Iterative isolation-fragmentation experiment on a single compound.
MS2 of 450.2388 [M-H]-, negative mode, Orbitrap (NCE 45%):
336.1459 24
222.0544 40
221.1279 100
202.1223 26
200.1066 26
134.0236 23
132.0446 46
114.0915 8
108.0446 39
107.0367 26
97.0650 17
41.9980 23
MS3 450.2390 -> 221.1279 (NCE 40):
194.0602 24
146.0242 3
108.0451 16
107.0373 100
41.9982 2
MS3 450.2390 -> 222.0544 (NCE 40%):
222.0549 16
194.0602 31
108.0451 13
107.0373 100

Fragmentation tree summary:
C26H32N3O4- -(C14H15NO2)-> C12H17N2O2-
1. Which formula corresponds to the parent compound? C26H33N3O4
2. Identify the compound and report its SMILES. CCC(C)C(C(=O)Nc1cccc(OCCN2CCOCC2)c1)N1Cc2ccccc2C1=O
